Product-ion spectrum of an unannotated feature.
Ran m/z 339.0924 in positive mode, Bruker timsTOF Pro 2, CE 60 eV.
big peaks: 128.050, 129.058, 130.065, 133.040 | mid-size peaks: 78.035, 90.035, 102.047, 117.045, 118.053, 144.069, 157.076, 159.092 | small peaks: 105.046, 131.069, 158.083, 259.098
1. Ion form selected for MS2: [M+H]+
2. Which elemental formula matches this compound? C17H14N4O2S
3. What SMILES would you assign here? CN(c1ccc2ccccc2n1)S(=O)(=O)c1c[nH]c2ncccc12
